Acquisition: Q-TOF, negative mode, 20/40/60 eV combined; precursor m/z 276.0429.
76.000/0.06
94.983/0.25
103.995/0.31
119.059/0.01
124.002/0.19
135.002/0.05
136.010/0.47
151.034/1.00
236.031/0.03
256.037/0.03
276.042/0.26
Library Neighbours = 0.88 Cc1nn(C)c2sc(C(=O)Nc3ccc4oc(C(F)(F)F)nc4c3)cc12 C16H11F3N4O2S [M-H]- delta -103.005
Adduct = [M-H]-
Neutral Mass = 277.0497
Formula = C10H10F3N3OS
Fragments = 151.034 C7H7N2S-; 136.010 C6H4N2S-; 103.995 C3F2NO-
Smiles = Cc1nn(C)c2sc(C(=O)NCC(F)(F)F)cc12
Name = 1,3-dimethyl-N-(2,2,2-trifluoroethyl)-1H-thieno[2,3-c]pyrazole-5-carboxamide
